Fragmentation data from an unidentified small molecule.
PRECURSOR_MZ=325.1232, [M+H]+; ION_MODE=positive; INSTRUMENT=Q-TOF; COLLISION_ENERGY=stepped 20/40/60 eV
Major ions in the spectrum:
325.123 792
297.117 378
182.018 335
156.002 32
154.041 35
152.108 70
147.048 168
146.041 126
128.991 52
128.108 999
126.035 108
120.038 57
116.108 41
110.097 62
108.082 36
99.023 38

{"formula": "C15H18ClFN4O", "smiles": "OCC1CCN(Cc2cn(-c3ccc(F)c(Cl)c3)nn2)CC1"}
